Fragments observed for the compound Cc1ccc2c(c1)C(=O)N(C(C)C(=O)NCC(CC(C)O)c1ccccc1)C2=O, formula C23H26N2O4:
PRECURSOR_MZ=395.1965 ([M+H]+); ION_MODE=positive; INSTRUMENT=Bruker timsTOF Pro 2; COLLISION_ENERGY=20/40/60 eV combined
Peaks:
Ion m/z | intensity
91.055 | 36
105.070 | 21
117.071 | 46
143.050 | 91
144.046 | 117
145.102 | 77
147.045 | 23
161.060 | 255
188.071 | 999
216.066 | 78
377.186 | 276
395.197 | 38
Collision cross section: 200.5
